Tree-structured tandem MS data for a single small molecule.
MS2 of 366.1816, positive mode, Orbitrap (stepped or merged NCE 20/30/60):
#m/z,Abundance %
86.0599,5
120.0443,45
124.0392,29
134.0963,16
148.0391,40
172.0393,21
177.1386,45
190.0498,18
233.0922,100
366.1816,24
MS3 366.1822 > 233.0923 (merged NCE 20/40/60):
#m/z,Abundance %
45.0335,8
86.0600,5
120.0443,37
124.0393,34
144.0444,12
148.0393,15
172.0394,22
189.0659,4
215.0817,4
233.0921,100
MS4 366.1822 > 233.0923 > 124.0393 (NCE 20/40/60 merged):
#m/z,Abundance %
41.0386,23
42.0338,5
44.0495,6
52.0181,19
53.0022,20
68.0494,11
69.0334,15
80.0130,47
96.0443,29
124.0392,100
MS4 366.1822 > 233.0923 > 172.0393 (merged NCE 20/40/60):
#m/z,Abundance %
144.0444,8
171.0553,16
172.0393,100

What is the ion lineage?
C21H24N3O3+ -(C9H11N)-> C12H13N2O3+ -(C6H7NO)-> C6H6NO2+
C21H24N3O3+ -(C9H11N)-> C12H13N2O3+ -(C2H7NO)-> C10H6NO2+
1. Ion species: [M+H]+
2. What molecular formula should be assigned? C21H23N3O3
3. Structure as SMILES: CN1CCN(C(=O)CC2Oc3ccccc3NC2=O)C(c2ccccc2)C1
